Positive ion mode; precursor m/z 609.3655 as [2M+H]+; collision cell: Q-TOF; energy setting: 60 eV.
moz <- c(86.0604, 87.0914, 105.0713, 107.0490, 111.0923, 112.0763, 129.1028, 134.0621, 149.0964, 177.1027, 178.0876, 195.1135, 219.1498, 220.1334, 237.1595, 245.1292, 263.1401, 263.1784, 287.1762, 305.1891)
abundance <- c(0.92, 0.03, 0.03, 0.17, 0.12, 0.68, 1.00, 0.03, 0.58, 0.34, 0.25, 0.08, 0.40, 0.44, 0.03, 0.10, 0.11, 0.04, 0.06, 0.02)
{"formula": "C17H24N2O3", "fragments": "129.1028 C6H13N2O+, 112.0763 C6H10NO+, 86.0604 C4H8NO+", "rdbe": "7", "smiles": "CC(C)Oc1cccc(CC(=O)N2CCNC(=O)CC2C)c1"}
